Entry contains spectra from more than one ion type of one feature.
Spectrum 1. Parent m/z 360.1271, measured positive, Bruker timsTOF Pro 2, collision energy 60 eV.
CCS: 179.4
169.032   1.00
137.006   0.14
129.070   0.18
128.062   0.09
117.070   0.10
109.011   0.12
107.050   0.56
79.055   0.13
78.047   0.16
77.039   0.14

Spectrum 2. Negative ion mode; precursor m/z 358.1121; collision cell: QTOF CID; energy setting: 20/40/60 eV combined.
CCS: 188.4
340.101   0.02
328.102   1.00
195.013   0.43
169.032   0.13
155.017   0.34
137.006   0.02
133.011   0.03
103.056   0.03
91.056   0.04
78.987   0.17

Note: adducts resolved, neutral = 359.1198 from 360.1271 as [M+H]+, 359.1194 from 358.1121 as [M-H]-.
Formula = C19H21NO4S
Fragments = from the [M-H]- precursor, 328.102 C18H18NO3S-, 195.013 C9H7O3S-, 169.032 C8H9O2S-, 155.017 C7H7O2S-, 78.987 CH3O2S-
Smiles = CS(=O)(=O)c1ccccc1CC(=O)N1CCc2ccccc2C1CO
